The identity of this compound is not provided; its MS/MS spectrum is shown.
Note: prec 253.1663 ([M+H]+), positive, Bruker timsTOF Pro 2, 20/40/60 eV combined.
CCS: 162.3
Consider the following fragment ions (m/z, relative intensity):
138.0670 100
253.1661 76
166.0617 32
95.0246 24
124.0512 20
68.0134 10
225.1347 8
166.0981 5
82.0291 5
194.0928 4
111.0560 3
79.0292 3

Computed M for [M+H]+: 253.1663 - 1.0073 = 252.1590
Q: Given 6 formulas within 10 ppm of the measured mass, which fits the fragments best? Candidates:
C12H20N4O2 +1.6 ppm, 100%
C7H21ClN8 +5.0 ppm, 75%
C11H24O6 +6.9 ppm, 4%
For C12H20N4O2, m/z 111.0560 corresponds to C5H7N2O+; C7H21ClN8 offers no such fragment.
Most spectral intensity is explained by C12H20N4O2; it sits at +1.6 ppm with RDBE 5.
Reading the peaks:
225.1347 C10H17N4O2+, loss of ethylene (C2H4)
194.0928 C9H12N3O2+, loss of C3H9N
166.0981 C8H12N3O+, loss of C4H9NO
166.0617 C7H8N3O2+, loss of C5H13N
138.0670 C6H8N3O+, loss of C6H13NO
124.0512 C5H6N3O+, loss of C7H15NO
95.0246 C4H3N2O+, loss of C8H18N2O
82.0291 C4H4NO+, loss of C8H17N3O
68.0134 C3H2NO+, loss of C9H19N3O
Substructure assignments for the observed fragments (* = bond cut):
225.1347 *Oc1cc(N(C)CC(=O)NC(C)C)ncn1
194.0928 *C(=O)CN(C)c1cc(OCC)ncn1
166.0981 *CN(C)c1cc(OCC)ncn1
166.0617 *Oc1cc(N(C)CC(*)=O)ncn1
Structure: CCOc1cc(N(C)CC(=O)NC(C)C)ncn1 (C12H20N4O2).
